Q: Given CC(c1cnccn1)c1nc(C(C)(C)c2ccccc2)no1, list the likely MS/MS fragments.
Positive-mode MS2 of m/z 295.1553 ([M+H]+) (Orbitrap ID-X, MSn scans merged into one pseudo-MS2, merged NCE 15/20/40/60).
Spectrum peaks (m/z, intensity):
65.0385,26% / 91.0540,100% / 107.0601,19% (C6H7N2+) / 119.0854,86% (C9H11+) / 144.0806,50% / 145.0759,16% (C9H9N2+) / 161.1072,77% (C10H13N2+) / 295.1556,19% (C17H19N4O+)
